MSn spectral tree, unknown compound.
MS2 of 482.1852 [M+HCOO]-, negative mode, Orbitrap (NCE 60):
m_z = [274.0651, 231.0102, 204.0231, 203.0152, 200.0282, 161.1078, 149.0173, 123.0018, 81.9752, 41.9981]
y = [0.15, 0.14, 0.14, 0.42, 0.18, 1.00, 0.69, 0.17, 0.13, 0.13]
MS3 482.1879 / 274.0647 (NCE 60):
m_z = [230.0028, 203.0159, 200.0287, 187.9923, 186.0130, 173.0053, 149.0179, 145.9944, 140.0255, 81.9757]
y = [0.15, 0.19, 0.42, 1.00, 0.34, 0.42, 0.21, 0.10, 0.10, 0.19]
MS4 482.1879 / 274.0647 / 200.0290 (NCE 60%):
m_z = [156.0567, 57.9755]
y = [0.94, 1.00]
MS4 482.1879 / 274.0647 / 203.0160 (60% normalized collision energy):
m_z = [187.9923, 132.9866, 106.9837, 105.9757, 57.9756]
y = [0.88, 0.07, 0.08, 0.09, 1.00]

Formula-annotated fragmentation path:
C24H28N5O4S-, minus C11H16N2O2 gives C13H12N3O2S-, minus C3H6O2 gives C10H6N3S-
C24H28N5O4S-, minus C11H16N2O2 gives C13H12N3O2S-, minus C4H7O gives C9H5N3OS-
Suggest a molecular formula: C23H27N5O2S. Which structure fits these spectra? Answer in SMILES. CCCC(NC(=O)c1cnc2snc(C)c2c1)C(=O)Nc1cccc(N2CCCC2)c1.
